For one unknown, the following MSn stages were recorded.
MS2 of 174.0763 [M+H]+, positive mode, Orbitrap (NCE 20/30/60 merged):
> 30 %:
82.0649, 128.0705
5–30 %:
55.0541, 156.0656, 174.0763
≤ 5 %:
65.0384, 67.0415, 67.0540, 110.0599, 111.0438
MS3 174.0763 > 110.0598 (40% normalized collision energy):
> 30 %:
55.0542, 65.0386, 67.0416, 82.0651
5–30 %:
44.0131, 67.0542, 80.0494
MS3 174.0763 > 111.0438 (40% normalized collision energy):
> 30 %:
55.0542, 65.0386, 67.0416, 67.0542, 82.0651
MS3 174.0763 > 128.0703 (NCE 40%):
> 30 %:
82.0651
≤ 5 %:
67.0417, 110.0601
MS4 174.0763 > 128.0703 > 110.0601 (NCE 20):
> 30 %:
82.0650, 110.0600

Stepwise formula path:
C7H12NO4+ -(CH4O3)-> C6H8NO+
C7H12NO4+ -(CH5NO2)-> C6H7O2+
C7H12NO4+ -(CH2O2)-> C6H10NO2+ -(H2O)-> C6H8NO+
What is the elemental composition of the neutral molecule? C7H11NO4. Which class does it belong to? Carboxylic acids and derivatives / Amino acids, peptides, and analogues. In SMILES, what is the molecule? NC1(C(=O)O)CCC(C(=O)O)C1. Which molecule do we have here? trans-ACPD.
